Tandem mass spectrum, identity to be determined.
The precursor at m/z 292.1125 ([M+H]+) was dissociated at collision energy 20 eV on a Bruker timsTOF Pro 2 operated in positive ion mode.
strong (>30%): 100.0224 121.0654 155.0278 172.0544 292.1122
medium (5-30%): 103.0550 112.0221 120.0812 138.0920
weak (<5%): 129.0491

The [M+H]+ assignment implies a neutral mass of 292.1125 - 1.0073 = 291.1052 Da.
Formula: C14H17N3O2S, +3.7 ppm, RDBE 8 (one of 37 candidates at 10 ppm).
Main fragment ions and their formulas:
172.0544 C6H10N3OS+, loss of C8H8O
155.0278 C6H7N2OS+, loss of C8H11NO
138.0920 C8H12NO+, loss of C6H6N2OS
129.0491 C5H9N2S+, loss of C9H9NO2
121.0654 C8H9O+, loss of C6H9N3OS
120.0812 C8H10N+, loss of C6H8N2O2S
112.0221 C5H6NS+, loss of C9H12N2O2
103.0550 C8H7+, loss of C6H11N3O2S
100.0224 C4H6NS+, loss of C10H12N2O2
Explained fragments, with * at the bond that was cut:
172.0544 *NC(=O)NCc1scnc1C
155.0278 *C(=O)NCc1scnc1C
138.0920 *NC(CO)c1ccccc1
129.0491 *NCc1scnc1C
Formula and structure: C14H17N3O2S; Cc1ncsc1CNC(=O)NC(CO)c1ccccc1
